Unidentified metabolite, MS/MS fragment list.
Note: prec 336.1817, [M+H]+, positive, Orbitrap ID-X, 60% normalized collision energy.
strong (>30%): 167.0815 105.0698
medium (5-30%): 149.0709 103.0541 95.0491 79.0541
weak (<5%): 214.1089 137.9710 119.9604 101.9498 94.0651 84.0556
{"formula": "C19H21N5O", "smiles": "CC(c1ccccc1)n1ccc(NC(=O)c2n[nH]c3c2CCCC3)n1"}
